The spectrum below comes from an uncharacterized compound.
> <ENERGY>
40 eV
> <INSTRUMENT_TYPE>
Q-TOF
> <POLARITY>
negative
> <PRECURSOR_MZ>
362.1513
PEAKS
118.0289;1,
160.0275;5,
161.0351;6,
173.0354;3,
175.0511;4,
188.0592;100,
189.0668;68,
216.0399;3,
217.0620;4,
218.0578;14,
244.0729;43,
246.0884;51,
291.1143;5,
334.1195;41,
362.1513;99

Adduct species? [M-H]-
What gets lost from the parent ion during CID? C2H4 (ethylene) to 334.1195
Deduce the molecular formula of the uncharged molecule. C21H21N3O3
Tentative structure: CCn1c(=O)[nH]c2cc(C(=O)N(C)C3CCc4ccccc43)ccc2c1=O
